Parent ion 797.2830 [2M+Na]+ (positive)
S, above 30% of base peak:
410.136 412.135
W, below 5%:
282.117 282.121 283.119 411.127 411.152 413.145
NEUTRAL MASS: 387.1462
FORMULA: C19H22ClN5O2
PRECURSOR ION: C38H44Cl2N10NaO4+
FRAGMENTS: 410.136 C19H22ClN5NaO2+
NAME: N-(5-chloropyridin-2-yl)-1-[4-(dimethylamino)pyridine-2-carbonyl]piperidine-3-carboxamide
SMILES: CN(C)c1ccnc(C(=O)N2CCCC(C(=O)Nc3ccc(Cl)cn3)C2)c1
INSTRUMENT: Bruker timsTOF Pro 2
COLLISION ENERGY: 60 eV
CCS: 274.6
